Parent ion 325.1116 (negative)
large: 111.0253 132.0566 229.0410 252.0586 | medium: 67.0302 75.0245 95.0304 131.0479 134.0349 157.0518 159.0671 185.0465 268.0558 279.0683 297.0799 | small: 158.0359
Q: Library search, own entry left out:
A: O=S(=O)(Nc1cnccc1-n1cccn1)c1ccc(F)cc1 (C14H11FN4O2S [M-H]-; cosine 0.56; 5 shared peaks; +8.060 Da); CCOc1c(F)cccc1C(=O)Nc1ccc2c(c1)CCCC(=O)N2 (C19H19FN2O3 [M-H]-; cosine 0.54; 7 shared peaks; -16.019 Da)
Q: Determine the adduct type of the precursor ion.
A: [M-H]-
Q: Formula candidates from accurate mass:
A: C14H16F2N4O3 (-0.5 ppm), C17H15FN4O2 (+3.0 ppm), C10H23N4O4PS (+3.4 ppm), C17H18N4OS (-3.9 ppm), C9H20ClFN8S (-4.7 ppm); 54 CHNOPSFCl formulas within 10 ppm
Q: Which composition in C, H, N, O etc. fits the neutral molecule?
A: C17H15FN4O2
Q: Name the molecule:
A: 2-ethoxy-3-fluoro-N-[4-(1H-pyrazol-1-yl)pyridin-3-yl]benzamide
Q: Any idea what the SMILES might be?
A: CCOc1c(F)cccc1C(=O)Nc1cnccc1-n1cccn1
Q: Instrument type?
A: Bruker timsTOF Pro 2
Q: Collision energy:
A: 40 eV
Q: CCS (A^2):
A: 172.8
